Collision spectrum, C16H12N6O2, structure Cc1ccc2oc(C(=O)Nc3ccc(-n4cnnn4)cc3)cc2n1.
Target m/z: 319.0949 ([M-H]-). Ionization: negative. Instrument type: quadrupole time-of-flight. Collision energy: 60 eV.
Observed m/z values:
- dominant, above 30% of base peak: 115.0303	131.0494	132.0457	158.0360
- intermediate, 5-30%: 90.0350	103.0306	130.0406	131.0256
